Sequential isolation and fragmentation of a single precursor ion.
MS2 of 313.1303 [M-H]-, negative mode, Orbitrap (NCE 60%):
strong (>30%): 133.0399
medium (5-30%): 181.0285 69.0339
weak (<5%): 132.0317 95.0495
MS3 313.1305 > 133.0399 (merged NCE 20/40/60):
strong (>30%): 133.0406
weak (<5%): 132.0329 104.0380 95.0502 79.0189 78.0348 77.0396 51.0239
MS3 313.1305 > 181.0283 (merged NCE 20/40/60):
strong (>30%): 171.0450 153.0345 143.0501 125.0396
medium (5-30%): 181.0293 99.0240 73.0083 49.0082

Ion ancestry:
C16H17N4O3- -(C9H12N2O2)-> C7H5N2O-
Best-fit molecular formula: C16H18N4O3
Report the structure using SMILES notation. Cc1noc(C)c1CC(=O)NCCn1cc(-c2ccoc2)cn1
